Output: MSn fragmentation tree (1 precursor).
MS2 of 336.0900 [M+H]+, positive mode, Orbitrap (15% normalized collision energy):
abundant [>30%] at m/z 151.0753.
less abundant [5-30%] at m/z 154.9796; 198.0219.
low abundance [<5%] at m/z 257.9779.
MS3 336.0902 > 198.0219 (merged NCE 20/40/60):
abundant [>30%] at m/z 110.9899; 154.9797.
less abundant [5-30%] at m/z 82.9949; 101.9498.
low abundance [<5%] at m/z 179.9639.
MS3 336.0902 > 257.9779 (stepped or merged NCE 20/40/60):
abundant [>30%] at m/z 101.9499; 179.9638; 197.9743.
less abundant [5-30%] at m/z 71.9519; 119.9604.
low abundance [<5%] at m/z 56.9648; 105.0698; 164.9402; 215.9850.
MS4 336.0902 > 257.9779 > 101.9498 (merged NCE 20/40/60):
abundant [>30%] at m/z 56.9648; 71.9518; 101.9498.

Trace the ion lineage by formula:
C16H18NO5S+ -(C8H10O2)-> C8H8NO3S+
{"formula": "C16H17NO5S", "name": "5-{[(2,4-dimethoxyphenyl)methyl](methyl)carbamoyl}thiophene-2-carboxylic acid", "smiles": "COc1ccc(CN(C)C(=O)c2ccc(C(=O)O)s2)c(OC)c1"}
